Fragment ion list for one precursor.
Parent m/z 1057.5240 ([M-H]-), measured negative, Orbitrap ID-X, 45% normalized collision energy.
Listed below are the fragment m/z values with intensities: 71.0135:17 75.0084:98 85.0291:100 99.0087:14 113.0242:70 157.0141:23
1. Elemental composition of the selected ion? C52H81O22-
2. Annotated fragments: 157.0141 C6H5O5-; 113.0242 C5H5O3-; 85.0291 C4H5O2-; 75.0084 C2H3O3-; 71.0135 C3H3O2-
3. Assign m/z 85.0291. C4H5O2-
4. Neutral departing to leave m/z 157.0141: C46H76O17
5. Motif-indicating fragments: 113.0242 = hexuronic-acid or hexose ring fragment
6. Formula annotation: C52H82O22
7. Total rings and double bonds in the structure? 12
8. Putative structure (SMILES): CC1OC(OC2C(OC(=O)C34CCC(C)(C)CC3C3=CCC5C6(C)CCC(OC7OC(C(=O)O)C(O)C(O)C7O)C(C)(C)C6CCC5(C)C3(C)CC4O)OC(CO)C2O)C(O)C(O)C1OC1OCC(O)C(O)C1O
